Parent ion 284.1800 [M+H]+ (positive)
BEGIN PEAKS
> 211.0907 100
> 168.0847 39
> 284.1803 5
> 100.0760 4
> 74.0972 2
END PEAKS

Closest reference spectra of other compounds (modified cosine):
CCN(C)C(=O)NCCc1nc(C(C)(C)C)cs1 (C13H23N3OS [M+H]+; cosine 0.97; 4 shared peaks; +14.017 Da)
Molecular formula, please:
C14H25N3OS
Note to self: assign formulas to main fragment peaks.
211.0907 C10H15N2OS+; 168.0847 C9H14NS+; 100.0760 C5H10NO+
Which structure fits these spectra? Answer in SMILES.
CCN(CC)C(=O)NC(C)c1nc(C(C)(C)C)cs1
Instrument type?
Bruker timsTOF Pro 2
Which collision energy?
20 eV
Collision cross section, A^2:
166.2
